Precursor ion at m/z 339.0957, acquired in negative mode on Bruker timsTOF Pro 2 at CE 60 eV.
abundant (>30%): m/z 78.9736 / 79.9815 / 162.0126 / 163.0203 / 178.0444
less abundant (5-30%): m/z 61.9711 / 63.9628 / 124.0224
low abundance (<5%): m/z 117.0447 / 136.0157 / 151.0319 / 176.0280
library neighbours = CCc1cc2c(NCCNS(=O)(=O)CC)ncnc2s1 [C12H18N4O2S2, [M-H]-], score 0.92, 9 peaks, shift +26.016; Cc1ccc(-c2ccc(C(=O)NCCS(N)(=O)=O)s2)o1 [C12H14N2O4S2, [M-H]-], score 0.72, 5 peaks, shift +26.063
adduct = [M-H]-
candidate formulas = C14H20N4O2S2 (+0.6 ppm), C16H21ClN2O2S (+5.1 ppm), C10H16N10S2 (+8.5 ppm); 89 CHNOPSFCl formulas within 10 ppm
formula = C14H20N4O2S2
smiles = NS(=O)(=O)CC1CCC(Nc2ncnc3sc(CC)cc23)C1
name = rac-[(1R,3S)-3-({6-ethylthieno[2,3-d]pyrimidin-4-yl}amino)cyclopentyl]methanesulfonamide
